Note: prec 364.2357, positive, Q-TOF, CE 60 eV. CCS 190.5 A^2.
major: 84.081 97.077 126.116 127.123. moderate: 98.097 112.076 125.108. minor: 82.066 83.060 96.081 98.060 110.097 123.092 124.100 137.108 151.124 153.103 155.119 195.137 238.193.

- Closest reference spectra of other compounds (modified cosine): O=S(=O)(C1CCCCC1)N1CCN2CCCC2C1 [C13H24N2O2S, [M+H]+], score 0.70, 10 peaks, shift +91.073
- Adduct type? [M+H]+
- Which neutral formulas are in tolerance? C15H30FN5O4 (+0.7 ppm), C18H29N5O3 (+3.8 ppm), C15H33N5O3S (-5.5 ppm), C13H29F4N5O2 (+7.4 ppm), C18H32ClF2N3 (+8.6 ppm); 19 CHNOPSFCl formulas within 10 ppm
- What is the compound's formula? C18H29N5O3
- Major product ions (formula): 126.116 C7H14N2+; 97.077 C5H9N2+; 84.081 C5H10N+
- Output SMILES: CCC(C(=O)Nc1cc(C)on1)N1CCN(C2CCCCNC2=O)CC1
- Compound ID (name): N-(5-methyl-1,2-oxazol-3-yl)-2-[4-(2-oxoazepan-3-yl)piperazin-1-yl]butanamide
